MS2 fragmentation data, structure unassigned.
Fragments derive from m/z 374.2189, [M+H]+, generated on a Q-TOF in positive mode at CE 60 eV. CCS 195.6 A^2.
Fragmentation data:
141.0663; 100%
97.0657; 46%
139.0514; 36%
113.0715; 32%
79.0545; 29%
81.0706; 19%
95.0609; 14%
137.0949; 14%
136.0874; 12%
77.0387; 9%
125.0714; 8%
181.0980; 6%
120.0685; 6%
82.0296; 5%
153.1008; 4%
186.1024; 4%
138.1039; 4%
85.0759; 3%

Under [M+H]+, neutral M equals 374.2189 - 1.0073 = 373.2116 Da.
Of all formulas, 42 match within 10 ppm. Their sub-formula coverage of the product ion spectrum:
C19H27N5O3 +0.6 ppm, 100%
C16H28FN5O4 -2.4 ppm, 99%
C14H28ClN9O +2.9 ppm, 99%
C13H28N9O2P +3.4 ppm, 99%
C17H32N3O4P -3.8 ppm, 99%
Of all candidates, C19H27N5O3 explains the product ions best (+0.6 ppm, RDBE 9).
Fragment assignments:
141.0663 C6H9N2O2+, loss of C13H19N3O
139.0514 C6H7N2O2+, loss of C13H21N3O
113.0715 C5H9N2O+, loss of C14H19N3O2
97.0657 C6H9O+, loss of C13H19N5O2
95.0609 C5H7N2+, loss of C14H21N3O3
81.0706 C6H9+, loss of C13H19N5O3
79.0545 C6H7+, loss of C13H21N5O3
Our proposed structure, Cc1nc(C)cc(CNC(=O)c2c(C)nn(C)c2OCC2CCCCO2)n1, matches the formula C19H27N5O3.
